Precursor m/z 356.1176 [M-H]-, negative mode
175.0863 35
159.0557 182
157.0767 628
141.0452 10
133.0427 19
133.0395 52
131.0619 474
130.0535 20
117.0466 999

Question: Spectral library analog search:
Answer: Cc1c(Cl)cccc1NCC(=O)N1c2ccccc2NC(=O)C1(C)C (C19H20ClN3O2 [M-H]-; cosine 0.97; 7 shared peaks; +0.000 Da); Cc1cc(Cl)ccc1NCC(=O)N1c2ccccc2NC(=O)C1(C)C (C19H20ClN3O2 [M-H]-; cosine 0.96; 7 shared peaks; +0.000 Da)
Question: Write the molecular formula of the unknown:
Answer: C19H20ClN3O2
Question: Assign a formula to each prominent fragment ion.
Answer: 157.0767 C10H9N2-, 131.0619 C8H7N2-, 117.0466 C7H5N2-
Question: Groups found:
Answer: amide; lactam; aniline nitrogen; benzene ring; aryl chloride
Question: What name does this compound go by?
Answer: 4-{2-[(5-chloro-2-methylphenyl)amino]acetyl}-3,3-dimethyl-1,2,3,4-tetrahydroquinoxalin-2-one
Question: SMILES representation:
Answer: Cc1ccc(Cl)cc1NCC(=O)N1c2ccccc2NC(=O)C1(C)C
Question: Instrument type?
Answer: Bruker timsTOF Pro 2
Question: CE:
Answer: 60 eV
Question: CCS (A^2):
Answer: 185.3
